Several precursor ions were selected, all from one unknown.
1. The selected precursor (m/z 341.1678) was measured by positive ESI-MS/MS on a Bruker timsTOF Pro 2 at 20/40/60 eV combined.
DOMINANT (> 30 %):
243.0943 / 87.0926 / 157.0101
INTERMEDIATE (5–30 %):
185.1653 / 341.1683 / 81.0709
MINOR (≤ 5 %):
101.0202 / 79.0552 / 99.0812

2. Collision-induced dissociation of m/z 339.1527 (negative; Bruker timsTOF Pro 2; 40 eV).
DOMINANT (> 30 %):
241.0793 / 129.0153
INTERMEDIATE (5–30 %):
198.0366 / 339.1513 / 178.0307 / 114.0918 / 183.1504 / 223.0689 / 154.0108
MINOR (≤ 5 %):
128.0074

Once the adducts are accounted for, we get 340.1605 from 341.1678 as [M+H]+; 340.1600 from 339.1527 as [M-H]-.
1. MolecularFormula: C17H22F2N2O3
2. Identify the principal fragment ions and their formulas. from the [M-H]- precursor, 241.0793 C11H11F2N2O2-; 183.1504 C10H19N2O-; 178.0307 C9H5FNO2-; 129.0153 C6H3F2O-; 114.0918 C6H12NO-
3. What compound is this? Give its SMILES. CC(C)CCC(=O)N1CCN(C(=O)c2c(O)cc(F)cc2F)CC1
4. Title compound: 1-[4-(2,4-difluoro-6-hydroxybenzoyl)piperazin-1-yl]-4-methylpentan-1-one
